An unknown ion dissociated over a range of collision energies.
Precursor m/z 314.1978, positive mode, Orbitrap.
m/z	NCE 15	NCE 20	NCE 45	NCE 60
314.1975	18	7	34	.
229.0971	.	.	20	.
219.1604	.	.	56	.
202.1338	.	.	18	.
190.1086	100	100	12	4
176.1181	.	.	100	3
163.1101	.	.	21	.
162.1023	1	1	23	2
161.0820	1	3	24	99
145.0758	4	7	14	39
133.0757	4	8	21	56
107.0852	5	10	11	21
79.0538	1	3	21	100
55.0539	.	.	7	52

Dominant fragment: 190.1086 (C9H12N5+) at low energy, 79.0538 (C6H7+) at high energy.
1. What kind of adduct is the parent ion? [M+H]+
2. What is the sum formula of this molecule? C17H23N5O
3. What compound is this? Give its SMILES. Cc1ccc(-n2nnnc2CNC(=O)CCC2CCCC2)cc1
